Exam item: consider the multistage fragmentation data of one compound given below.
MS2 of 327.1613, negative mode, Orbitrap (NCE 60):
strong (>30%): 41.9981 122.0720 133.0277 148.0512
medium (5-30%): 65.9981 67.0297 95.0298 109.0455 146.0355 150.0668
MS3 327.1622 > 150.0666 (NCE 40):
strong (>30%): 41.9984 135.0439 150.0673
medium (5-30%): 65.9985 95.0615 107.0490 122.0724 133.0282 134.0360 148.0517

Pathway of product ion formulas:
C18H20FN4O- -(C11H12FN)-> C7H8N3O-
Question: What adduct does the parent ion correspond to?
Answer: [M-H]-
Question: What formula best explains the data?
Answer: C18H21FN4O
Question: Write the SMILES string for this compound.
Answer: CCc1ncc(NC(=O)N2CCC(Cc3ccc(F)cc3)C2)cn1
